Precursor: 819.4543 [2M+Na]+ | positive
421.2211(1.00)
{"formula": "C22H30N4O3", "rdbe": "10", "instrument": "Bruker timsTOF Pro 2", "collision_energy": "20 eV", "ccs": "283.3"}
